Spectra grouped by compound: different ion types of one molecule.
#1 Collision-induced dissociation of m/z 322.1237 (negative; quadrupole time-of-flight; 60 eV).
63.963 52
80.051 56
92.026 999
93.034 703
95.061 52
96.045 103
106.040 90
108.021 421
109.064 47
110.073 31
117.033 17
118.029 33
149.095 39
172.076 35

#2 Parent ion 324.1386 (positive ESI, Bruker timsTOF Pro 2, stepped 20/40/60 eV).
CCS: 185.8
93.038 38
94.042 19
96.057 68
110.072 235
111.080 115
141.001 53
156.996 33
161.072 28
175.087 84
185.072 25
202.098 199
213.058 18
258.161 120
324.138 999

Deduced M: 323.1310 from 322.1237 as [M-H]-, 323.1313 from 324.1386 as [M+H]+.
Formula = C15H21N3O3S
Fragments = from the [M+H]+ precursor, 156.996 C6H5O3S+; 141.001 C6H5O2S+; 110.072 C5H8N3+; 96.057 C4H6N3+
Smiles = Cc1n[nH]c(NS(=O)(=O)c2ccc(OCC(C)C)cc2)c1C
Name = N-(3,4-dimethyl-1H-pyrazol-5-yl)-4-(2-methylpropoxy)benzene-1-sulfonamide
